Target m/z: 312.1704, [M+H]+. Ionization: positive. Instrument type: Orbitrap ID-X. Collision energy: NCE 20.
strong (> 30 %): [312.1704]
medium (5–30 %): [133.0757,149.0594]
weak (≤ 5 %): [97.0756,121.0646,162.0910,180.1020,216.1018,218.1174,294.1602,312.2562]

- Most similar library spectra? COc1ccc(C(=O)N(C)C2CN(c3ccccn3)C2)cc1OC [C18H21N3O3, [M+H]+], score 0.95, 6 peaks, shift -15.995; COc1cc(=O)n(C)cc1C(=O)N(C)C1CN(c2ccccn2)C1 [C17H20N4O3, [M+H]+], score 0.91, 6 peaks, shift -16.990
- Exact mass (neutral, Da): 311.1634
- Assigned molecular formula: C18H21N3O2
- Annotate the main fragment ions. 149.0594 C9H9O2+, 133.0757 C8H9N2+
- RDBE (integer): 10
- Structure, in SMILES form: c1cccc(OCC)c1C(=O)N(C)C1CN(c2ccccn2)C1
